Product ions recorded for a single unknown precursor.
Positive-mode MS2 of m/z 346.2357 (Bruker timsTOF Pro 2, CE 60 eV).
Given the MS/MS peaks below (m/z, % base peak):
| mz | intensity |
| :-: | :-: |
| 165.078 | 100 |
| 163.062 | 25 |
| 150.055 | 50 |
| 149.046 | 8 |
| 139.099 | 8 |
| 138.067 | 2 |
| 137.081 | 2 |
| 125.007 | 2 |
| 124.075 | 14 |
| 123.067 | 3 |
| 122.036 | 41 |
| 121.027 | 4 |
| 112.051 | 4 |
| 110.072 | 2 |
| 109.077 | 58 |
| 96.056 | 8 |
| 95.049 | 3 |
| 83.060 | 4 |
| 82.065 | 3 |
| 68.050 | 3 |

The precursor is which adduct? [M+H]+
Assigned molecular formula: C17H27N7O
Inferred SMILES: Cc1nn(C(C)(C)C)cc1C(C)NC(=O)Nc1cnc(N(C)C)nc1
